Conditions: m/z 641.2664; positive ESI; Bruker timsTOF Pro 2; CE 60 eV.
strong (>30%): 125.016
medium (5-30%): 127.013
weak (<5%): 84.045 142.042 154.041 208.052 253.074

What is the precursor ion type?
[2M+H]+
Calc. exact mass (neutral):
320.1292
Molecular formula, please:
C17H21ClN2O2
Assign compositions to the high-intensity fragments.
125.016 C7H6Cl+; 84.045 C4H6NO+
Which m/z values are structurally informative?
125.016 = chlorobenzyl
SMILES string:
C(C=C(C)C)N(Cc1ccc(Cl)cc1)C(=O)C1CCC(=O)N1
